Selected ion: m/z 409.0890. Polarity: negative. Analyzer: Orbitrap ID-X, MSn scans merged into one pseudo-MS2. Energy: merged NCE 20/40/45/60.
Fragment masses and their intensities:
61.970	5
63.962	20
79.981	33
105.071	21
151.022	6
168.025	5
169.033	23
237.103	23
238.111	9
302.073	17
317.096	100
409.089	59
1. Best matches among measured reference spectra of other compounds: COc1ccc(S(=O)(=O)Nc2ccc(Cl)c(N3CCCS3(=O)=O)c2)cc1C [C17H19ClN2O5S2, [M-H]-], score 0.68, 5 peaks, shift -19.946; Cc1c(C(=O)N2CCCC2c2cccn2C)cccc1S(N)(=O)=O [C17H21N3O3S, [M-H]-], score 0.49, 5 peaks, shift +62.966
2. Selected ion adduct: [M-H]-
3. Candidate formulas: C16H24FO7PS (-0.4 ppm), C18H22N2O5S2 (-1.8 ppm), C12H27ClN2O7S2 (+3.5 ppm), C16H21F3N2O3S2 (+4.2 ppm), C20H16FN4O3P (+4.6 ppm); 113 CHNOPSFCl formulas within 5 ppm
4. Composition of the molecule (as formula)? C18H22N2O5S2
5. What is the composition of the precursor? C18H21N2O5S2-
6. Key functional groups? methoxy, aniline nitrogen, sulfonamide, benzene ring
7. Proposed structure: O=S1(=O)CCCN1c1ccc(OC)c(NS(=O)(=O)c2ccc(C)cc2C)c1
